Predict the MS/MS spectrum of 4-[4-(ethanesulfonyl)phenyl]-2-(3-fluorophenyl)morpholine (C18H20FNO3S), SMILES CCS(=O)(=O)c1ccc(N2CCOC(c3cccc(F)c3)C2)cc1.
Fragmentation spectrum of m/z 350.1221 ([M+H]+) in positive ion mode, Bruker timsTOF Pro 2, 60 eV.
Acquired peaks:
77.039 20 C6H5+
109.045 76 C7H6F+
117.058 26 C8H7N+
118.065 37 C8H8N+
123.998 24 C6H4OS+
165.070 26
211.079 37
212.087 100 C14H11FN+
